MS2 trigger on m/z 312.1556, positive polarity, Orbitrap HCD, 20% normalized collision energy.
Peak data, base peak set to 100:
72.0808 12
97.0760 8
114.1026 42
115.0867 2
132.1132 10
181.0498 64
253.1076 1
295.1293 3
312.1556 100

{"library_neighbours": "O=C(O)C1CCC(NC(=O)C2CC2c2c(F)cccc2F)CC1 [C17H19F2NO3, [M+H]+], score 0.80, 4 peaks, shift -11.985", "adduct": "[M+H]+", "neutral_mass": "311.1481", "formula": "C14H21N3O5", "fragments": "181.0498 C9H9O4+; 132.1132 C5H14N3O+; 114.1026 C5H12N3+", "np_class": "Shikimates and Phenylpropanoids; Phenolic acids (C6-C1); Simple phenolic acids", "name": "Leonurine", "smiles": "COc1cc(C(=O)OCCCCN=C(N)N)cc(OC)c1O"}
